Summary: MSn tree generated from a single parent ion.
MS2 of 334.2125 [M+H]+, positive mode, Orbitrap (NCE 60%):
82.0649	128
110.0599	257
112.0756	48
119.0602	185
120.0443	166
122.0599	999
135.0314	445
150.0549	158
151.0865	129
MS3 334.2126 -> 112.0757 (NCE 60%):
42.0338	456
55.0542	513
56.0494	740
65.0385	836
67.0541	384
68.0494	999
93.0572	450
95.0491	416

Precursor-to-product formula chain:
C18H28N3O3+ -(C12H18N2O2)-> C6H10NO+
formula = C18H27N3O3
smiles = COC(=O)C(c1cccnc1)N1CCC(CO)(NCC2CC2)CC1
